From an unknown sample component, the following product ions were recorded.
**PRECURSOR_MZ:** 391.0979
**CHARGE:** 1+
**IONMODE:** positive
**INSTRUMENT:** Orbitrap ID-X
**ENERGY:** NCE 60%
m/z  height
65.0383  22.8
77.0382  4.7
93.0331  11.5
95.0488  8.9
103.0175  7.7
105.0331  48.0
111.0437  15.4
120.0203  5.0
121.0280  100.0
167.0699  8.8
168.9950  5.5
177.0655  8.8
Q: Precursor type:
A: [M+H]+
Q: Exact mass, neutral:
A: 390.0919
Q: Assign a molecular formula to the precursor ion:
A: C15H23N2O6S2+
Q: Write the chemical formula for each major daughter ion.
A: 168.9950 C7H5O3S+; 121.0280 C7H5O2+; 120.0203 C7H4O2+; 105.0331 C7H5O+; 103.0175 C7H3O+; 95.0488 C6H7O+; 93.0331 C6H5O+; 65.0383 C5H5+
Q: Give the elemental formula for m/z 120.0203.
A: C7H4O2+
Q: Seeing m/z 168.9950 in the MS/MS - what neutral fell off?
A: C8H18N2O3S
Q: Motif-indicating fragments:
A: 105.0331 = benzoyl; 77.0382 = phenyl
Q: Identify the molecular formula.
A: C15H22N2O6S2
Q: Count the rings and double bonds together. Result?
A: 6
Q: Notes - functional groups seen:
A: ester, sulfonamide, benzene ring, piperidine
Q: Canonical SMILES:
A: CCOC(=O)c1cccc(S(=O)(=O)N2CCCC(NS(C)(=O)=O)C2)c1
